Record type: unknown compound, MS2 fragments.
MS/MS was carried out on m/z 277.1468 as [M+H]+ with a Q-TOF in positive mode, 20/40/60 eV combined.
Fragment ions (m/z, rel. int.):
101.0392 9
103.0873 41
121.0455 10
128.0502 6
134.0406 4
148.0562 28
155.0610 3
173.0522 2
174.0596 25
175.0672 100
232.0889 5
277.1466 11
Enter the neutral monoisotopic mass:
276.1386
Which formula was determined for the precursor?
C14H18FN4O+
Assign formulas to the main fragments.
175.0672 C10H8FN2+; 148.0562 C9H7FN+; 103.0873 C4H11N2O+
m/z 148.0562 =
C9H7FN+
Going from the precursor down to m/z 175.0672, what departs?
C4H10N2O
Molecular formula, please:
C14H17FN4O
Q: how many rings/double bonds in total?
8
Substructures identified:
amide; tertiary amine; benzene ring; imidazole; aryl fluoride
Top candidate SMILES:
CN(C)CC(=O)NC(c1ccc(F)cc1)c1ncc[nH]1
Which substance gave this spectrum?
2-(dimethylamino)-N-[(4-fluorophenyl)(1H-imidazol-2-yl)methyl]acetamide
